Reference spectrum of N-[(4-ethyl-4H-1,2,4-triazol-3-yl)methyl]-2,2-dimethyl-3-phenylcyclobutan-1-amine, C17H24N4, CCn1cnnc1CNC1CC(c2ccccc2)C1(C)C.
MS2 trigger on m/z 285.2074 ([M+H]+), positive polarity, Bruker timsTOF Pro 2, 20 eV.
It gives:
- abundant, >30%: 98.072 [C4H8N3+], 159.118 [C12H15+], 188.144 [C13H18N+]
- less abundant, 5-30%: 117.071 [C9H9+], 127.099 [C5H11N4+], 131.086 [C10H11+], 285.208 [C17H25N4+]
- low abundance, <5%: 70.041 [C2H4N3+], 157.102 [C12H13+]
